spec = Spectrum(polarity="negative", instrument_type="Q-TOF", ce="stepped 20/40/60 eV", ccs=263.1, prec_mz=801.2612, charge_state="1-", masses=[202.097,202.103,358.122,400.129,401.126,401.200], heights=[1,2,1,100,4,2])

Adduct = [2M-H]-
Neutral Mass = 401.1351
Formula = C21H18F3N3O2
Smiles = O=C(Nc1ccc2[nH]c(C3CCCO3)nc2c1)C1CC1c1cc(F)c(F)c(F)c1
